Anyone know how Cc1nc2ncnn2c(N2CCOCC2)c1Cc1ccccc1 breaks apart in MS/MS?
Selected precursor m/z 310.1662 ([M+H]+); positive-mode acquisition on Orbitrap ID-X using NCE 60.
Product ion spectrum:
85.0505   34; 91.0538   100; 109.0505   75; 115.0538   14; 129.0695   14; 141.0695   14; 154.0647   29; 160.0614   12; 162.0769   12; 167.0726   12; 188.0928   12; 223.0974   11; 225.1134   13; 238.1086   14; 266.1398   26; 310.1663   91
